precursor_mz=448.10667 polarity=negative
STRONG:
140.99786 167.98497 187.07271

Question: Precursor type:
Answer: [M+Cl]-
Question: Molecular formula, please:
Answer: C19H20ClN7O2
Question: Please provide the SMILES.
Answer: COc1ccc(Cl)cc1NC(=O)C1CCCN(c2cc(-n3cncn3)ncn2)C1
Question: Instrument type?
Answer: Orbitrap ID-X
Question: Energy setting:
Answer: NCE 60
